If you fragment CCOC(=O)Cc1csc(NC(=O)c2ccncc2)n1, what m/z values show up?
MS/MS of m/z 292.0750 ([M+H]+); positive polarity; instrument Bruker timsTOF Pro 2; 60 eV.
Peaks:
strong (>30%): 78.0341 79.0419 80.0497 138.9965
medium (5-30%): 70.9955 105.0451 106.0290
weak (<5%): 111.9853 119.0609 120.0567 131.0601 137.0171 148.0510 190.0433 218.0392
CCS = 173.3
